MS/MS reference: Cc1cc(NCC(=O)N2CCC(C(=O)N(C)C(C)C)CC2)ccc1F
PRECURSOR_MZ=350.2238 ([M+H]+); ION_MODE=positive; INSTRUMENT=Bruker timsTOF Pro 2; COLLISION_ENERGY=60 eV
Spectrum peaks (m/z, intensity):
(74.0972,21) [C4H12N+] / (83.0297,55) / (84.0813,168) [C5H10N+] / (91.0547,45) [C7H7+] / (94.0657,61) [C6H8N+] / (109.0453,367) [C7H6F+] / (110.0527,211) [C7H7F+] / (111.0605,95) [C7H8F+] / (112.0762,168) [C6H10NO+] / (118.0654,23) [C8H8N+]
(136.0562,25) [C8H7FN+] / (138.0717,1000) [C8H9FN+]
